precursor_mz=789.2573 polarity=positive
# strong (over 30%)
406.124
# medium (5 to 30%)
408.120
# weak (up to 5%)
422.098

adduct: [2M+Na]+
neutral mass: 383.1337
formula: C17H25N3O3S2
rdbe: 7
instrument: Bruker timsTOF Pro 2
collision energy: 20 eV
ccs: 276.4
